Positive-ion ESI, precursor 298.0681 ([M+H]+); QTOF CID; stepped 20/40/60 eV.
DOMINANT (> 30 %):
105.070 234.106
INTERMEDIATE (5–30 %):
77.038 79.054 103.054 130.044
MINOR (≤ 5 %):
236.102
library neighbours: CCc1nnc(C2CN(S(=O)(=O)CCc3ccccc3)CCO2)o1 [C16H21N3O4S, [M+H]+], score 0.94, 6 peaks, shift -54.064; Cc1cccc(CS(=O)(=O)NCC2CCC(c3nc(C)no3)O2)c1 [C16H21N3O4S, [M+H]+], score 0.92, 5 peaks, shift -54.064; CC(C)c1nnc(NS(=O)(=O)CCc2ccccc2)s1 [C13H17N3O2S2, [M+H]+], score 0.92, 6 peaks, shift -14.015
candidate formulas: C10H9F2N7S (0.0 ppm), C12H15N3O2S2 (+0.9 ppm), C10H17FNO4PS (+2.8 ppm), C11H11F4NO4 (-5.4 ppm); 54 CHNOPSFCl formulas within 10 ppm
formula: C12H15N3O2S2
fragments: 130.044 C4H8N3S+; 105.070 C8H9+; 103.054 C8H7+; 79.054 C6H7+; 77.038 C6H5+
groups: sulfonamide; benzene ring
smiles: CCc1nnc(NS(=O)(=O)Cc2ccccc2C)s1
